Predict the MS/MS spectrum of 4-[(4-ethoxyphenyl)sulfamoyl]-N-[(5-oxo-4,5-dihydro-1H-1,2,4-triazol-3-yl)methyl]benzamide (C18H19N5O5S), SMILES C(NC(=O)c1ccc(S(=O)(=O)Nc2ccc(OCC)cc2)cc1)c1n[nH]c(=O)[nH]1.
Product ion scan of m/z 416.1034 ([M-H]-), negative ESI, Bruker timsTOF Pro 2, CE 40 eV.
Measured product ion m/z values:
mass  I(rel)  ion
216.0654  1.00
290.0378  0.32
233.0688  0.29
184.0076  0.26  C7H6NO3S-
247.0308  0.25
281.0353  0.24  C10H9N4O4S-
96.0212  0.09  C3H2N3O-
319.0765  0.09  C15H15N2O4S-
141.0021  0.08  C6H5O2S-
139.0259  0.06  C4H3N4O2-
387.0638  0.06  C16H13N5O5S-
276.0700  0.04  C14H14NO3S-
136.0402  0.03
120.0457  0.02  C7H6NO-
CCS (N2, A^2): 190.2
